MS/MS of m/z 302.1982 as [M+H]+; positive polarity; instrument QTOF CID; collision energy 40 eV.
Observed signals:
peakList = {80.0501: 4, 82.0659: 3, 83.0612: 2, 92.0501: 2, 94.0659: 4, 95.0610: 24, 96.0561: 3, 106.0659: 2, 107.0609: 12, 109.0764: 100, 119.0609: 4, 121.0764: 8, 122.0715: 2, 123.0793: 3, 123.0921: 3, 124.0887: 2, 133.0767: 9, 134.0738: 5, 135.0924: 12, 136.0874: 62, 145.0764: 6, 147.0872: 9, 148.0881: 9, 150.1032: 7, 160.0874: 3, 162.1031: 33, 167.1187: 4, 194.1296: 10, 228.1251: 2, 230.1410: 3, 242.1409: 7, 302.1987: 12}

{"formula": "C16H23N5O", "groups": "methoxy, aniline nitrogen, pyrrolidine, pyrazole", "smiles": "COCC1CN(c2nc(C)cnc2C)CC1c1cnn(C)c1"}
